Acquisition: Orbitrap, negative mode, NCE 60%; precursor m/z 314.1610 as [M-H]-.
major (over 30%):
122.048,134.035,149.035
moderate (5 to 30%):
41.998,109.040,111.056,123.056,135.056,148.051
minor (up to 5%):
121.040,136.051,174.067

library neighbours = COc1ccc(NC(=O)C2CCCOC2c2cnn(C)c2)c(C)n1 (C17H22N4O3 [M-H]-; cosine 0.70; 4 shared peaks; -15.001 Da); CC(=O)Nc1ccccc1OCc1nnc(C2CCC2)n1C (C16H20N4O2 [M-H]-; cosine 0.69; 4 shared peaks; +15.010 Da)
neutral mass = 315.1695
formula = C16H21N5O2
fragments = 134.035 C6H4N3O-; 41.998 CNO-
diagnostic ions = 41.998 = cyanate
smiles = Cc1cn2nnc(C(=O)N3CCCC3C3CCCC3)c2c(=O)[nH]1
